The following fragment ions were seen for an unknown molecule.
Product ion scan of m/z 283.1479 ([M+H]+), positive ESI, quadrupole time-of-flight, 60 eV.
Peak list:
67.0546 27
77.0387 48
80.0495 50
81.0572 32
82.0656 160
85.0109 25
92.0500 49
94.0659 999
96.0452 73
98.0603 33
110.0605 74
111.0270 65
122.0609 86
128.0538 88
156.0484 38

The [M+H]+ assignment implies a neutral mass of 283.1479 - 1.0073 = 282.1406 Da.
Tolerance 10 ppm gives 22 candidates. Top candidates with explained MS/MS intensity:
C14H22N2O2S +1.5 ppm, 100%
C7H19FN8OS +7.0 ppm, 90%
C14H19FN2O3 +9.4 ppm, 92%
Peak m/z 128.0538 is consistent with C6H10NS+, a subformula of C14H22N2O2S but not of C14H19FN2O3.
Result: C14H22N2O2S explains the most MS/MS signal at +1.5 ppm, RDBE 5.
Assign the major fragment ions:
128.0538 C6H10NS+, loss of C8H13NO2
122.0609 C7H8NO+, loss of C7H15NOS
111.0270 C6H7S+, loss of C8H16N2O2
110.0605 C6H8NO+, loss of C8H15NOS
96.0452 C5H6NO+, loss of C9H17NOS
94.0659 C6H8N+, loss of C8H15NO2S
82.0656 C5H8N+, loss of C9H15NO2S
Parts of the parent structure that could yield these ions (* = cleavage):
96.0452 *N1C(=O)CCC1(*)C
Our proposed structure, CC(C)N(C(=O)C1CSC2(C)CCC(=O)N12)C1CC1, matches the formula C14H22N2O2S.
